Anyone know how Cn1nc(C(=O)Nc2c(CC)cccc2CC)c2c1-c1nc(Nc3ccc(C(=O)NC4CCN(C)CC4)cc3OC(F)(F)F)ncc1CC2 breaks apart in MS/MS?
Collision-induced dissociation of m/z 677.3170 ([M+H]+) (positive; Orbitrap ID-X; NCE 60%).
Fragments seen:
55.0539 <0.26>, 70.0647 <0.43>, 96.0802 <0.55>, 98.0959 <0.78>, 148.1115 <1.00>, 272.0927 <0.22>, 293.0835 <0.19>, 302.1034 <0.38>, 320.0939 <0.36>, 449.2081 <0.62>, 477.2026 <0.26>, 497.2095 <0.29>
